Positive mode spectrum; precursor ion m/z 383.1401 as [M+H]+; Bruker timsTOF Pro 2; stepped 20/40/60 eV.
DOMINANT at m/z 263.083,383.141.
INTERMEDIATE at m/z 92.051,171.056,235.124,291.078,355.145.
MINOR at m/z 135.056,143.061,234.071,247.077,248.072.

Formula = C24H18N2O3
Smiles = Cc1ccc(C2c3c(oc4ccccc4c3=O)C(=O)N2c2ccc(C)cn2)cc1
Name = 1-(4-methylphenyl)-2-(5-methylpyridin-2-yl)-1H,2H,3H,9H-chromeno[2,3-c]pyrrole-3,9-dione
